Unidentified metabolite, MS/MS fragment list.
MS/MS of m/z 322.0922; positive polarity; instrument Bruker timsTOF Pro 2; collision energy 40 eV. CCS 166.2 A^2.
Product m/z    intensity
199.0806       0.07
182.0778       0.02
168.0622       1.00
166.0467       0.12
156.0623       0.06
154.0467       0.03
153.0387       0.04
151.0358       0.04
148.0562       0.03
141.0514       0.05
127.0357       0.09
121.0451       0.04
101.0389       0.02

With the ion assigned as [M+H]+, the free molecule has mass 322.0922 - 1.0073 = 321.0849.
formula_candidates=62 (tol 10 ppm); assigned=C13H17F2NO4S; error=+0.9 ppm; rdbe=5
Annotated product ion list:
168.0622 C9H8F2N+, loss of C4H10O4S
166.0467 C9H6F2N+, loss of C4H12O4S
156.0623 C8H8F2N+, loss of C5H10O4S
151.0358 C9H5F2+, loss of C4H13NO4S
148.0562 C9H7FN+, loss of C4H11FO4S
141.0514 C8H7F2+, loss of C5H11NO4S
127.0357 C7H5F2+, loss of C6H13NO4S
121.0451 C8H6F+, loss of C5H12FNO4S
Parts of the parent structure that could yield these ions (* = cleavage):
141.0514 *CC(*)c1ccc(F)cc1F
127.0357 *C(*)c1ccc(F)cc1F
The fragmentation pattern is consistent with COCCS(=O)(=O)N1CCOC(c2ccc(F)cc2F)C1, formula C13H17F2NO4S.
